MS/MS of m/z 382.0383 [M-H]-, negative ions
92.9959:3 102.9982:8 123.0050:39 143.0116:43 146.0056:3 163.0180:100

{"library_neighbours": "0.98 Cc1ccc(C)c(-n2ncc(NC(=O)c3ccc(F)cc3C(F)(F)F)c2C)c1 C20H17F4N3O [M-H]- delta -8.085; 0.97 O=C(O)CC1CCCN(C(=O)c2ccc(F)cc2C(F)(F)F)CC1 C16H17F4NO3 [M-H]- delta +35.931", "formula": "C17H10ClF4N3O", "precursor_ion": "C17H9ClF4N3O-", "smiles": "C(F)(F)(F)c1cc(F)ccc1C(=O)Nc1ccn(-c2ccccc2Cl)n1", "instrument": "Bruker timsTOF Pro 2", "collision_energy": "60 eV", "ccs": "184.5"}
